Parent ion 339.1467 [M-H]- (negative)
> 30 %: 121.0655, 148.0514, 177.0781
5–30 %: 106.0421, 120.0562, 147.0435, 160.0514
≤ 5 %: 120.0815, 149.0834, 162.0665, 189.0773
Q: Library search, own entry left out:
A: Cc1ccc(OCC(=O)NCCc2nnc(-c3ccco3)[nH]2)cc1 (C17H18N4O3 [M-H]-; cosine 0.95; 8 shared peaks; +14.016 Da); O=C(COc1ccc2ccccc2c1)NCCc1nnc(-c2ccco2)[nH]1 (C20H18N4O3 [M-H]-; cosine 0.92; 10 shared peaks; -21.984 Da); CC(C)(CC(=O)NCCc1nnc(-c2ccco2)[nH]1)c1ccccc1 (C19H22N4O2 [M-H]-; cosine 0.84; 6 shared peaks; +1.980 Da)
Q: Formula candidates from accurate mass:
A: C11H20N10OS (-0.7 ppm), C18H20N4O3 (+1.3 ppm), C18H23ClF2N2 (+6.4 ppm), C14H26ClFN2O4 (-7.5 ppm), C12H25ClN4O5 (+7.7 ppm); 51 CHNOPSFCl formulas within 10 ppm
Q: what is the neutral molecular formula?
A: C18H20N4O3
Q: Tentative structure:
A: CCc1ccccc1OCC(=O)NCCc1nnc(-c2ccco2)[nH]1
Q: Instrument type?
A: Bruker timsTOF Pro 2
Q: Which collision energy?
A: 40 eV
Q: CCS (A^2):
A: 184.6
